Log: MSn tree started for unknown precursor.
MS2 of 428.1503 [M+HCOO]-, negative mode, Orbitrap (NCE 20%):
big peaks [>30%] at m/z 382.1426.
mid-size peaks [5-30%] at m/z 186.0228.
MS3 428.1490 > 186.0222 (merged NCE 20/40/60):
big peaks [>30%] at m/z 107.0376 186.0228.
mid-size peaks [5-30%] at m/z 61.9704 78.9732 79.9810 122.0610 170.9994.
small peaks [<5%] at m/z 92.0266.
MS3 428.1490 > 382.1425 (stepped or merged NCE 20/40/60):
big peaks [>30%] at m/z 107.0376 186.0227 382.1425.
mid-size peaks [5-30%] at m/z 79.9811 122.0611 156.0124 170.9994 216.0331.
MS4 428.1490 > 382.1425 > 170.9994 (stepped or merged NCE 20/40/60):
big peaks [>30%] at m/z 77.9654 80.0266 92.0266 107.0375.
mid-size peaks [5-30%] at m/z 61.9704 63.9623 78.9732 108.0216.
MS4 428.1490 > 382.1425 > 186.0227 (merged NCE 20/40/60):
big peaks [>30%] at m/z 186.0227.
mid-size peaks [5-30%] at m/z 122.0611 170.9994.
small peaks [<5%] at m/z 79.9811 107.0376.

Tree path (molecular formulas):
C18H26N3O7S- -(C11H18N2O4)-> C7H8NO3S-
C18H26N3O7S- -(CH2O2)-> C17H24N3O5S- -(C11H19N2O2)-> C6H5NO3S-
C18H26N3O7S- -(CH2O2)-> C17H24N3O5S- -(C10H16N2O2)-> C7H8NO3S-
FORMULA: C17H25N3O5S
NAME: Veralipride
SMILES: C=CCN1CCCC1CNC(=O)c1cc(S(N)(=O)=O)cc(OC)c1OC
